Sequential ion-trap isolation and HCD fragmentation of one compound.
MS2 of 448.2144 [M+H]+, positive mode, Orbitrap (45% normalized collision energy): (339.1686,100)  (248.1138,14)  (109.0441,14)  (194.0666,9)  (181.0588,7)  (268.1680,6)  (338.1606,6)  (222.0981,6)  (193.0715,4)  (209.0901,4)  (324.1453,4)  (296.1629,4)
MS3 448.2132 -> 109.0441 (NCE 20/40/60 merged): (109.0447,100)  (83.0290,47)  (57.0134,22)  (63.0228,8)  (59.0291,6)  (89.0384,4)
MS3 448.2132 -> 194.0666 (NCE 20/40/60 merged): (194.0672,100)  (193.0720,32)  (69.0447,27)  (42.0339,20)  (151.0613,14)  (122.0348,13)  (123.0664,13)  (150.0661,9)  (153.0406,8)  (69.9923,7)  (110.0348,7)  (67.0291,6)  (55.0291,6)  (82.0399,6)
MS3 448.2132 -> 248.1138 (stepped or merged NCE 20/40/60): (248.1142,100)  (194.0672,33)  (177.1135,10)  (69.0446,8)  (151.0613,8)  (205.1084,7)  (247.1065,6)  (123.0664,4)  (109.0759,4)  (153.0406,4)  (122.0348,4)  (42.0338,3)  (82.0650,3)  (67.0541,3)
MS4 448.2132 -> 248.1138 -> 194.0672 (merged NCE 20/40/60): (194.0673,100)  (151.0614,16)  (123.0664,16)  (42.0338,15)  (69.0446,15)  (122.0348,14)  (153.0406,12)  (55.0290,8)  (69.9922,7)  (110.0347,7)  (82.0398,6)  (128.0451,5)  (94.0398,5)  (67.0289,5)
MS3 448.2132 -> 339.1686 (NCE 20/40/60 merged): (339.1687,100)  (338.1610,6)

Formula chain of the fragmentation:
C25H27FN5O2+ -(C18H21N5O2)-> C7H6F+
C25H27FN5O2+ -(C18H19F)-> C7H8N5O2+
C25H27FN5O2+ -(C14H13F)-> C11H14N5O2+ -(C4H6)-> C7H8N5O2+
C25H27FN5O2+ -(C7H6F)-> C18H21N5O2+
Formula: C25H26FN5O2
Smiles: c1cccc(CC2CCN(c3nc4c(c(=O)[nH]c(=O)n4C)n3Cc3ccccc3F)CC2)c1
